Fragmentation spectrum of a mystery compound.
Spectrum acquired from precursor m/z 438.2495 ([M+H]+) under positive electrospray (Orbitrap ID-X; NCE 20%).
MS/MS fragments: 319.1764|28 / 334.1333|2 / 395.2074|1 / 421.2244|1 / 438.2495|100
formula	C24H31N5O3
smiles	CCOC(=O)N1CCC(NC(=O)c2ccnc(N3CCNC(c4ccccc4)C3)c2)CC1
name	ETHYL 4-[2-(3-PHENYLPIPERAZIN-1-YL)PYRIDINE-4-AMIDO]PIPERIDINE-1-CARBOXYLATE
